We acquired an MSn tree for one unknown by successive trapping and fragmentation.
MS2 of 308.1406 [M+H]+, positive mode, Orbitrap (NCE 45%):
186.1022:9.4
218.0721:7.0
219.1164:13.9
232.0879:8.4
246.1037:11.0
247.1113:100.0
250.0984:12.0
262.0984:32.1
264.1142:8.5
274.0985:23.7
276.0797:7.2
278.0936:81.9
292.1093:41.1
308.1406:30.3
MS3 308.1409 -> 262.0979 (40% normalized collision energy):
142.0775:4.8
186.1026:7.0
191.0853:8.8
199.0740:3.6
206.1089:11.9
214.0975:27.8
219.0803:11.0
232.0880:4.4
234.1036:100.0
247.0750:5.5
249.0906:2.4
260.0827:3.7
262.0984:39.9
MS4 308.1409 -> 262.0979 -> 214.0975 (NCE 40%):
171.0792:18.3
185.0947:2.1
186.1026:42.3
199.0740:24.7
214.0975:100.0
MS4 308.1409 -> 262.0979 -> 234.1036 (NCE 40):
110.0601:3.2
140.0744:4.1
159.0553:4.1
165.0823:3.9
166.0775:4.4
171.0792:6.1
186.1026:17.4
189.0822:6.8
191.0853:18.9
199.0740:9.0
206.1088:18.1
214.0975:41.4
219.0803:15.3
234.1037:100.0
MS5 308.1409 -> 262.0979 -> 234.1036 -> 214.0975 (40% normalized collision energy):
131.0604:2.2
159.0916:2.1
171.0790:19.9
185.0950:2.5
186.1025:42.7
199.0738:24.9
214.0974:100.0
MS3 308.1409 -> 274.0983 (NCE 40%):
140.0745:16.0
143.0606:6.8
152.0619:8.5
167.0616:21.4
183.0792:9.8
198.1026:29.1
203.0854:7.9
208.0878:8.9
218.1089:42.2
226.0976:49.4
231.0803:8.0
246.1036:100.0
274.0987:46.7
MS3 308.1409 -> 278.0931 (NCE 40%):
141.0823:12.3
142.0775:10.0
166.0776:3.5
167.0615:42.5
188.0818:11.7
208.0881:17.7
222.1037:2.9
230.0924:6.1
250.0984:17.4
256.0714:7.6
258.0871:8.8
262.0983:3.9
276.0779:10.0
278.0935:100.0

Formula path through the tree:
C15H19FN3O3+ -(C2H6O)-> C13H13FN3O2+ -(CHFO)-> C12H12N3O+
C15H19FN3O3+ -(C2H6O)-> C13H13FN3O2+ -(CO)-> C12H13FN3O+ -(FH)-> C12H12N3O+
C15H19FN3O3+ -(CH6O)-> C14H13FN3O2+
C15H19FN3O3+ -(C2H6)-> C13H13FN3O3+
formula: C15H18FN3O3
smiles: CCc1ncnc(Nc2cc(OC)c(OC)c(OC)c2)c1F
